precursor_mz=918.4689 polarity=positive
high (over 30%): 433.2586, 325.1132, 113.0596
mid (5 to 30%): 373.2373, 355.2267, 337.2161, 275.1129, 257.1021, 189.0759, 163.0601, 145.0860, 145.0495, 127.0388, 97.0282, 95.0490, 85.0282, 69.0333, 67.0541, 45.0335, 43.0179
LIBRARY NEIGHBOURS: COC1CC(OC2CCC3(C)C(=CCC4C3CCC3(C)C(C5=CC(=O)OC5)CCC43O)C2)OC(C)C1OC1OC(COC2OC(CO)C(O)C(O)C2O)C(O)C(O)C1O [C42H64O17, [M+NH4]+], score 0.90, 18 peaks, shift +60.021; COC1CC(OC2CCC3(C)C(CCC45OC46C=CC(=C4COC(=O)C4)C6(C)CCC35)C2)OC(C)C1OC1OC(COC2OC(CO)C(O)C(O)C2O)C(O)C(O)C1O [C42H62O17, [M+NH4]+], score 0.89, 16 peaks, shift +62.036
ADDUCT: [M+NH4]+
FORMULA: C44H68O19
CLASS: Steroids and steroid derivatives / Steroid lactones
NAME: challenge-055
SMILES: COC1CC(OC2CCC3(C)C(CCC4C3CCC3(C)C(C5=CC(=O)OC5)C(OC(C)=O)CC43O)C2)OC(C)C1OC1OC(COC2OC(CO)C(O)C(O)C2O)C(O)C(O)C1O
INSTRUMENT: Orbitrap ID-X, MSn scans merged into one pseudo-MS2
COLLISION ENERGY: merged NCE 15/20/40/60
